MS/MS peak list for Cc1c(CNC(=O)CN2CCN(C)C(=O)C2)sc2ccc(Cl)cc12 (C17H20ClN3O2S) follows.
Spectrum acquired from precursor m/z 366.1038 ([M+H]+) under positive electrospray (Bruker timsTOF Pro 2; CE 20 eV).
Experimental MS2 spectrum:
127.087 [24] [C6H11N2O+] 172.108 [5] [C7H14N3O2+] 184.108 [8] [C8H14N3O2+] 195.003 [100] [C10H8ClS+] 338.109 [11] [C16H21ClN3OS+] 366.103 [13] [C17H21ClN3O2S+]
CCS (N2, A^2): 195.7
